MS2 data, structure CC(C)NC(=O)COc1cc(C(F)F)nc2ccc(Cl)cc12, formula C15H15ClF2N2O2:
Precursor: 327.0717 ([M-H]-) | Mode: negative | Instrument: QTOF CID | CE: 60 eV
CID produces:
<159.996, 100>
<180.002, 7>
<187.989, 47>
<187.995, 9>
<207.997, 16>
<228.003, 61>
CCS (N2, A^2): 166.6
